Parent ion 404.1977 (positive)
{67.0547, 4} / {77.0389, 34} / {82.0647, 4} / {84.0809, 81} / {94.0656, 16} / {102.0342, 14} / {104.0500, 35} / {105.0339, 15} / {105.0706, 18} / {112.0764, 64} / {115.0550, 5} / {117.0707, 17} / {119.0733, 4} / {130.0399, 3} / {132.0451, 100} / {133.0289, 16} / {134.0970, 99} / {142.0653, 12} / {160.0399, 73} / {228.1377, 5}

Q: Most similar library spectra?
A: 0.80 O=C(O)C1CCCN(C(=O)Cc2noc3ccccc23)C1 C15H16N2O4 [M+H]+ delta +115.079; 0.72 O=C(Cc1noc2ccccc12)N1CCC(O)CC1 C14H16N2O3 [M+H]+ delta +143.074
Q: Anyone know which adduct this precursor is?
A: [M+H]+
Q: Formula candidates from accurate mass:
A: C24H25N3O3 (+2.1 ppm), C15H30N7O2PS (-3.7 ppm), C21H35Cl2NS (+9.2 ppm), C14H28F3N5O3S (+9.7 ppm); 96 CHNOPSFCl formulas within 10 ppm
Q: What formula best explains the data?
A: C24H25N3O3
Q: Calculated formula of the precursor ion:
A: C24H26N3O3+
Q: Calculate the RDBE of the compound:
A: 14
Q: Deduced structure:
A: O=C(Cc1noc2ccccc12)N1CCC(C(=O)N2CCc3ccccc3C2)CC1
Q: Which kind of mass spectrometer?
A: Bruker timsTOF Pro 2
Q: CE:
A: 60 eV
Q: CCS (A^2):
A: 200.0
